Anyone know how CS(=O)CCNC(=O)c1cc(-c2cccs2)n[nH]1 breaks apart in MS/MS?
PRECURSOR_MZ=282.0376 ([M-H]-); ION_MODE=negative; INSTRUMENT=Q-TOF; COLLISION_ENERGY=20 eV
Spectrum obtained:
282.0384 30 C11H12N3O2S2-
267.0139 15 C10H9N3O2S2-
218.0395 100 C10H8N3OS-
192.0241 54 C8H6N3OS-
149.0183 16 C7H5N2S-
107.9915 4
CCS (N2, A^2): 167.1
